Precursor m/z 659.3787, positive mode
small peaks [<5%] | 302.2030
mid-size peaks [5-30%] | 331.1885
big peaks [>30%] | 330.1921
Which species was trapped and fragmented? [2M+H]+
What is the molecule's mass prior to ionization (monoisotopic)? 329.1852
Neutral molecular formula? C17H23N5O2
Which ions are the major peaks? 330.1921 C17H24N5O2+
Instrument: Bruker timsTOF Pro 2
Collision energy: 20 eV
Collision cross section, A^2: 264.7
